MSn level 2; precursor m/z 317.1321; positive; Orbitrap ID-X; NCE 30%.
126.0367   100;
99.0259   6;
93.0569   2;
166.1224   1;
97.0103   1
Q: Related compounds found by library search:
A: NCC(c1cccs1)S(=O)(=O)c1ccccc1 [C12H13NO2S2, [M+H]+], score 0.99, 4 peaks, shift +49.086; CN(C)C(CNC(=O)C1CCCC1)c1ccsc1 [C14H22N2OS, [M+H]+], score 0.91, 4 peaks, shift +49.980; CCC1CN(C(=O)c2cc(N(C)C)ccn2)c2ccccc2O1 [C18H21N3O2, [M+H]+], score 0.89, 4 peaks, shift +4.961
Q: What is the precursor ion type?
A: [M+H-H2O]+
Q: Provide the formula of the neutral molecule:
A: C17H22N2O3S
Q: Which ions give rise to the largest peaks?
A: 126.0367 C6H8NS+, 99.0259 C5H7S+
Q: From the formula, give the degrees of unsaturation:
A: 8
Q: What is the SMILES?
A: s1cccc1C(O)CNC(=O)Nc1ccc(OCCCC)cc1
